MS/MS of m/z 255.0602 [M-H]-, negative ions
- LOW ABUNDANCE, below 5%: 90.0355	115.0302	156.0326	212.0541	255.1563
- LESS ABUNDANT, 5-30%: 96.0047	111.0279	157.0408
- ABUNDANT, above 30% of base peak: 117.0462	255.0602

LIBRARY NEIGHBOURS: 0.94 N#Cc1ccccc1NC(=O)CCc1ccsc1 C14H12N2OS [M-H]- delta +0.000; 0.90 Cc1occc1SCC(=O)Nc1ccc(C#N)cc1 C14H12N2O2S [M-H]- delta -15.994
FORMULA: C14H12N2OS
FRAGMENTS: 157.0408 C9H5N2O-, 117.0462 C7H5N2-, 111.0279 C6H7S-, 96.0047 C5H4S-
GROUPS: amide, nitrile, benzene ring, thiophene
SMILES: N#Cc1ccc(NC(=O)CCc2ccsc2)cc1
NAME: N-(4-cyanophenyl)-3-(thiophen-3-yl)propanamide
INSTRUMENT: Bruker timsTOF Pro 2
COLLISION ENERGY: 20/40/60 eV combined
CCS: 161.6
